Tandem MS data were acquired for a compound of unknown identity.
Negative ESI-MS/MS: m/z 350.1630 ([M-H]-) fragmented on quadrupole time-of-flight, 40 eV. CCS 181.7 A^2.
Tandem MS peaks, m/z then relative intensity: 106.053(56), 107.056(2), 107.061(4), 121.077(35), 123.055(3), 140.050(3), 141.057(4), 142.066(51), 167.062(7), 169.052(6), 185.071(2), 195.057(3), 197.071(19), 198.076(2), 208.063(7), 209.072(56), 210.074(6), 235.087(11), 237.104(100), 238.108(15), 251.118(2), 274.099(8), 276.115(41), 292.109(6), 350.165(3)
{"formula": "C19H21N5O2", "smiles": "COC1CN(C(=O)c2c[nH]cc2-c2ccccc2)CC1c1cn(C)nn1"}
